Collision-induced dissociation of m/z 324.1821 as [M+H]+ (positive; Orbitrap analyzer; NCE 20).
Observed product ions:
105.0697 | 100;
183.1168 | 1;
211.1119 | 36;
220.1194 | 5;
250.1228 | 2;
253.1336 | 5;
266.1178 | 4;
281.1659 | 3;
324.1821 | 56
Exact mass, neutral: 323.1746. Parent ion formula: C18H22N5O+. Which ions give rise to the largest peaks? 220.1194 C10H14N5O+; 211.1119 C15H15O+; 105.0697 C8H9+. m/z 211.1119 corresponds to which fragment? C15H15O+. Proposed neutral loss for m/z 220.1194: C8H8. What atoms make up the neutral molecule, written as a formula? C18H21N5O. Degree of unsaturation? 11. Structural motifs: aniline nitrogen; benzene ring. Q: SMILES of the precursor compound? CCn1nnnc1NCc1cccc(OCc2ccc(C)cc2)c1.
